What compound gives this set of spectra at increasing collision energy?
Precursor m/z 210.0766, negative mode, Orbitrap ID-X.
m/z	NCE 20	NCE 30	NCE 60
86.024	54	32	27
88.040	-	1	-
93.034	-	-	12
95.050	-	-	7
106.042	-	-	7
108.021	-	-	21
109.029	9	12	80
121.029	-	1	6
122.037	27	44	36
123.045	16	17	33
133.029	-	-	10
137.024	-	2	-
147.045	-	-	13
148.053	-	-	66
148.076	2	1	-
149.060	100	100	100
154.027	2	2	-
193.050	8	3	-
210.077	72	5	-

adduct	[M-H]-
formula	C10H13NO4
class	Phenylpropanoic acids
smiles	Oc1ccc(CC(C)(N)C(=O)O)cc1O
name	methyldopa
